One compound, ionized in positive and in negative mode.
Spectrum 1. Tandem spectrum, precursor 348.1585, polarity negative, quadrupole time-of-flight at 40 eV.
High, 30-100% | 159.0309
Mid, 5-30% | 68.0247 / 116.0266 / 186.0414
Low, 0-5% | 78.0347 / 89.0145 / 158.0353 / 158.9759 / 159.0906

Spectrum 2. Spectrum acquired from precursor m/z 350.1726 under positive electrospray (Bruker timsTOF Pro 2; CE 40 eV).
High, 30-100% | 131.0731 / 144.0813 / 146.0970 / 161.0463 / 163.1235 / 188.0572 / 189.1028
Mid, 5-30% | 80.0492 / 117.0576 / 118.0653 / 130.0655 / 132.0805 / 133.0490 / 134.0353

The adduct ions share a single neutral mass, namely 349.1658 from 348.1585 as [M-H]-, 349.1653 from 350.1726 as [M+H]+.
Empirical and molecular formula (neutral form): C18H19N7O. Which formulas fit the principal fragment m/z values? from the [M-H]- precursor, 186.0414 C8H4N5O-; 116.0266 C6H2N3-; 89.0145 C5HN2-; 68.0247 C2H2N3-. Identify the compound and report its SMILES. O=C(Nc1cccnc1-n1cncn1)N1CCC(c2ccncc2)CC1.
